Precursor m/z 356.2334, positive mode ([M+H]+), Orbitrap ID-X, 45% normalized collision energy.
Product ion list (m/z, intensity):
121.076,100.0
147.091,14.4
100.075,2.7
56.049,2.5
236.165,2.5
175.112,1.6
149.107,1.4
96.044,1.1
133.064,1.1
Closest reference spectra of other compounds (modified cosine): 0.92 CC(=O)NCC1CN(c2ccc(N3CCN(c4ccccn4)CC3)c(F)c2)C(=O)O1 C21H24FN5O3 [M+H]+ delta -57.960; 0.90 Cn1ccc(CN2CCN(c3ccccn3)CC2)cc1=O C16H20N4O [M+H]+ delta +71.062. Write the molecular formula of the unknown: C21H29N3O2. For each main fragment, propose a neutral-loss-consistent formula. 147.091 C9H11N2+; 121.076 C7H9N2+. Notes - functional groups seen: alcohol; tertiary amine; benzene ring; pyridine; piperazine. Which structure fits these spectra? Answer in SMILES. CCCc1ccc(OCC(O)CN2CCN(c3ccccn3)CC2)cc1.
